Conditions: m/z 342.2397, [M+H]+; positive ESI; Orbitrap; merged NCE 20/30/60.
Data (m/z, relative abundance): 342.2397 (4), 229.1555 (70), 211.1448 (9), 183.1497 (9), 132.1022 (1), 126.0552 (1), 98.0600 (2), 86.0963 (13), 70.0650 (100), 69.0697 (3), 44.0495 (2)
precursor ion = C17H32N3O4+
fragments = 229.1555 C11H21N2O3+, 86.0963 C5H12N+, 70.0650 C4H8N+
formula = C17H31N3O4
np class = Amino acids and Peptides / Small peptides
name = diprotin A
smiles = O=C(NC(C(=O)O)C(C)CC)C1CCCN1C(=O)C(N)C(C)CC
